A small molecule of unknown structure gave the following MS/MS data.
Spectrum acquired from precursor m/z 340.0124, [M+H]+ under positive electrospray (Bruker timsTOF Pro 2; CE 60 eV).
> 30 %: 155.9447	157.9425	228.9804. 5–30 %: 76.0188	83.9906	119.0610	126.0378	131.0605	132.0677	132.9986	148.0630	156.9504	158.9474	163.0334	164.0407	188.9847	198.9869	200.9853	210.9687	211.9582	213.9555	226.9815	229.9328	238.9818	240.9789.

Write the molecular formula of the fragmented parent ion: C13H15BrN3OS+
Product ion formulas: 155.9447 C5H3BrN+, 126.0378 C6H8NS+, 76.0188 C5H2N+
What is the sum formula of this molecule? C13H14BrN3OS
2D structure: CC(C)c1ncc(C(=O)N(C)c2ccc(Br)cn2)s1
